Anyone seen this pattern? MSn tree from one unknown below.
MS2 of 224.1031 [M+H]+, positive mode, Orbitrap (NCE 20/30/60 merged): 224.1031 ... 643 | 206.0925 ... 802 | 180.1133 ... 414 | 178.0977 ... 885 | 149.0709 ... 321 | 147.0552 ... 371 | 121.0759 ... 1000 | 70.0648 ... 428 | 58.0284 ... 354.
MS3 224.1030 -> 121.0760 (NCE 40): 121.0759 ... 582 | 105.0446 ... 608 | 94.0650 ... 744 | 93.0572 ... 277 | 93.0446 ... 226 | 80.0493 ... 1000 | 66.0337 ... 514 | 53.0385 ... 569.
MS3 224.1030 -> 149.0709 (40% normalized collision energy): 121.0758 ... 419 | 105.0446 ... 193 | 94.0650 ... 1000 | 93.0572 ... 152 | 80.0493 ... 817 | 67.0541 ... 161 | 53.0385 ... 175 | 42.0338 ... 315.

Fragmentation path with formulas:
C10H14N3O3+ -(C3H5NO3)-> C7H9N2+
C10H14N3O3+ -(C2H5NO2)-> C8H9N2O+
From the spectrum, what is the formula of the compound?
C10H13N3O3
Output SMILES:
CN1C(=O)CC(C(=O)O)C1c1cnn(C)c1
Compound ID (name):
1-methyl-2-(1-methyl-1H-pyrazol-4-yl)-5-oxopyrrolidine-3-carboxylic acid
